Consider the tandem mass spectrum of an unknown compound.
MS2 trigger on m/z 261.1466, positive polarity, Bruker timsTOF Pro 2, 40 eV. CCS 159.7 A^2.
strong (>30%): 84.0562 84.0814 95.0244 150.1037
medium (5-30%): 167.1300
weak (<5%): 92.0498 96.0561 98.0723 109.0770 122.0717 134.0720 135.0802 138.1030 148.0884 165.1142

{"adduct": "[M+H]+", "neutral_mass": "260.1386", "precursor_ion": "C12H17N6O+", "fragments": "167.1300 C8H15N4+, 150.1037 C8H12N3+, 122.0717 C6H8N3+, 95.0244 C4H3N2O+, 84.0814 C5H10N+, 84.0562 C3H6N3+", "diagnostic_ions": "84.0814 = tetrahydropyridinium (piperidine type)", "formula": "C12H16N6O", "rdbe": "8", "groups": "amide, piperidine, pyrazole", "smiles": "Cc1nc(C2CCCCN2C(=O)c2cn[nH]c2)n[nH]1"}
